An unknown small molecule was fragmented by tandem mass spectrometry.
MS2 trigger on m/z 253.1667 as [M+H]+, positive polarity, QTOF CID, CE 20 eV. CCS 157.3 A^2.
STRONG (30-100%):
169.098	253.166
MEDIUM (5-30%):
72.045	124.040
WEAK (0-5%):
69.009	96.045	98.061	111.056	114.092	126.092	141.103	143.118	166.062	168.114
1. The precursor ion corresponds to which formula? C12H21N4O2+
2. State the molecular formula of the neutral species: C12H20N4O2
3. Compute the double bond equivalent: 5
4. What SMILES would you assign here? CC(C)c1noc(N2CCC(C(=O)N(C)C)C2)n1
5. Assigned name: N,N-dimethyl-1-[3-(propan-2-yl)-1,2,4-oxadiazol-5-yl]pyrrolidine-3-carboxamide
